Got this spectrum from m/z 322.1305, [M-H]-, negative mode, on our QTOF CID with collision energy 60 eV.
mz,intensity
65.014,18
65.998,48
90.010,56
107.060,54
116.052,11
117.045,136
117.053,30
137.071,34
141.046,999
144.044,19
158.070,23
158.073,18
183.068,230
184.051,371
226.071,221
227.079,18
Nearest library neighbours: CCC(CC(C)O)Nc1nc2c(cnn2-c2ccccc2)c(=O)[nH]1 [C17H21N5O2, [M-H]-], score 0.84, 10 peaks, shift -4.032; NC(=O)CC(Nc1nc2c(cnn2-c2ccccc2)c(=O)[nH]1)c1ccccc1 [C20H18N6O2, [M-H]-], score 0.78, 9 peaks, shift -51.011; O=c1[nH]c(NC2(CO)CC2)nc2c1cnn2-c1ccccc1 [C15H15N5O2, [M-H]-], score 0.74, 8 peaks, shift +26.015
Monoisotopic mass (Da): 323.1382
Which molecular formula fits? C17H17N5O2
Annotate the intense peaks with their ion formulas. 183.068 C10H7N4-
SMILES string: C1(Nc2nc3c(cnn3-c3ccccc3)c(=O)[nH]2)C=CC(CO)C1
